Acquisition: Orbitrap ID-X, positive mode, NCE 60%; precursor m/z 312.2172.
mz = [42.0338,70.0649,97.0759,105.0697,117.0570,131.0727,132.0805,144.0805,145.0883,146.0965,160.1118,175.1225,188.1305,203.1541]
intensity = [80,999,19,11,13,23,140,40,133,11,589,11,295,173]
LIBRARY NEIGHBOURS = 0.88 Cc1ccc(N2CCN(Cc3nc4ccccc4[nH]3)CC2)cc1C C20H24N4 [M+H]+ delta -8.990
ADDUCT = [M+H]+
FORMULA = C18H25N5
PRECURSOR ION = C18H26N5+
RDBE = 9
SMILES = Cc1cccc(N2CCN(Cc3nnc4n3CCC4)CC2)c1C
